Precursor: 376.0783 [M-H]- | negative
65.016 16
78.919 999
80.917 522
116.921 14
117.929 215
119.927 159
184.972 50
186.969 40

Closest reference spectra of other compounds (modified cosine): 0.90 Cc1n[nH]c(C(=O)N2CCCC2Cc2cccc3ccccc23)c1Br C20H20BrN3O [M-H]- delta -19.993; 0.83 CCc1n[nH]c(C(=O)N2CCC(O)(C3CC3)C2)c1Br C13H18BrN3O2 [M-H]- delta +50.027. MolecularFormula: C16H20BrN5O. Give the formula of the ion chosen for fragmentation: C16H19BrN5O-. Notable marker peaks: 78.919 = bromide. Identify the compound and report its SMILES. CN(C(=O)c1[nH]nc(C2CC2)c1Br)C1CCCc2c1cnn2C. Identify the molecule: 4-bromo-3-cyclopropyl-N-methyl-N-(1-methyl-4,5,6,7-tetrahydro-1H-indazol-4-yl)-1H-pyrazole-5-carboxamide. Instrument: Bruker timsTOF Pro 2. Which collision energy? 60 eV. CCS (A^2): 188.1.
